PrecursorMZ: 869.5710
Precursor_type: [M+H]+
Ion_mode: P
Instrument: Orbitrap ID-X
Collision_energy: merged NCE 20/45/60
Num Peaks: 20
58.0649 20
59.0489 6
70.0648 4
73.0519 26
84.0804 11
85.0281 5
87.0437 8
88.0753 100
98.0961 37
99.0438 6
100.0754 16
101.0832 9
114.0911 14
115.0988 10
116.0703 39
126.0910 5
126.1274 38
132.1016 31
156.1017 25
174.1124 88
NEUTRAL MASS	868.5660
PRECURSOR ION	C46H81N2O13+
FRAGMENTS	174.1124 C8H16NO3+, 156.1017 C8H14NO2+, 132.1016 C6H14NO2+, 126.1274 C8H16N+, 116.0703 C5H10NO2+, 98.0961 C6H12N+, 88.0753 C4H10NO+, 58.0649 C3H8N+
DIAGNOSTIC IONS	84.0804 = tetrahydropyridinium (piperidine type)
FORMULA	C46H80N2O13
RDBE	8
CLASS	Organooxygen compounds / Carbohydrates and carbohydrate conjugates
GROUPS	lactone, ketone, alcohol, methoxy, tertiary amine, piperidine
SMILES	C1C(C)CC(C)CN1CCC1CC(C)C(=O)C=CC(C)=CC(COC2OC(C)C(O)C(OC)C2OC)C(CC)OC(=O)CC(O)C(C)C1OC1OC(C)C(O)C(N(C)C)C1O
NAME	Tilmicosin
